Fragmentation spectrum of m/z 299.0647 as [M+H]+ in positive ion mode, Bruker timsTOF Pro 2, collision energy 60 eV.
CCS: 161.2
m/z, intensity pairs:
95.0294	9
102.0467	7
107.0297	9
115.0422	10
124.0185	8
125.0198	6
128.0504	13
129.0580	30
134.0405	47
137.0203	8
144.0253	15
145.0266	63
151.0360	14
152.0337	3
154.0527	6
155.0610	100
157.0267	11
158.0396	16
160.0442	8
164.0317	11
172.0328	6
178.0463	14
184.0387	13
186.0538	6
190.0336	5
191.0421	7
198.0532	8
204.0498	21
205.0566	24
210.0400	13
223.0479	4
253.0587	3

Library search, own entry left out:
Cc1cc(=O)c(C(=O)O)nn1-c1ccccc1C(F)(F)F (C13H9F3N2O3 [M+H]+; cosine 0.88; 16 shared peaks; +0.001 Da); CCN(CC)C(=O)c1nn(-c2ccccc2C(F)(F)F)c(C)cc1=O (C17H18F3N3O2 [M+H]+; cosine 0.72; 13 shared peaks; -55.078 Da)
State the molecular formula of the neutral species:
C13H9F3N2O3
Annotate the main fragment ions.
210.0400 C10H5F3N2+, 205.0566 C11H7F2N2+, 204.0498 C11H6F2N2+, 145.0266 C7H4F3+, 125.0198 C7H3F2+
Tentative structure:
FC(F)(F)c1cccc(-n2nc(C(=O)O)c(=O)cc2C)c1
